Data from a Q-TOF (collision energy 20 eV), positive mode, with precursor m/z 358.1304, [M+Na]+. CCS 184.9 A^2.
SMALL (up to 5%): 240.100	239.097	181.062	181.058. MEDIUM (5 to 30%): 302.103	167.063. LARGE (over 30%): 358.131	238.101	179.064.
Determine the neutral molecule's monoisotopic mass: 335.1416. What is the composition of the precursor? C15H21N5NaO2S+. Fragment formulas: 302.103 C12H17N5NaOS+; 238.101 C11H16N3OS+; 179.064 C9H11N2S+; 167.063 C8H11N2S+. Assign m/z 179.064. C9H11N2S+. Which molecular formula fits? C15H21N5O2S. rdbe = 8. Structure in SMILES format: n1c(CN2CCC(NC(C)=O)(c3nc(C)cs3)C2)noc1CC. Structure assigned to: N-{1-[(5-ethyl-1,2,4-oxadiazol-3-yl)methyl]-3-(4-methyl-1,3-thiazol-2-yl)pyrrolidin-3-yl}acetamide.
